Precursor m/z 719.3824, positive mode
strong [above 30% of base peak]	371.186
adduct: [2M+Na]+
formula: C18H25FN4O2
fragments: 371.186 C18H25FN4NaO2+
rdbe: 8
instrument: Bruker timsTOF Pro 2
collision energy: 60 eV
ccs: 273.4
